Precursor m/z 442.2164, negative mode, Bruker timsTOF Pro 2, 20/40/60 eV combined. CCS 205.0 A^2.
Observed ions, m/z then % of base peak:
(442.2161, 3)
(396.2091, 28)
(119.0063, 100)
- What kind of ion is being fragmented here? [M+HCOO]-
- Possible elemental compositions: C21H33FNO3P (0.0 ppm), C20H29F2N3O3 (+1.3 ppm), C16H36N3O4PS (+4.5 ppm); 55 CHNOPSFCl formulas within 10 ppm
- Molecular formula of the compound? C20H29F2N3O3
- Note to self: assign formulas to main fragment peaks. 396.2091 C20H28F2N3O3-, 119.0063 C3HF2N2O-
- Which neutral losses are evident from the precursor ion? CH2O2 (formic acid from the adduct) to 396.2091
- Predicted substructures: amide
- Resolved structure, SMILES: CC(C)(C)OC1CC(CC(=O)NC2(c3noc(C(F)F)n3)CCC2)C12CCC2
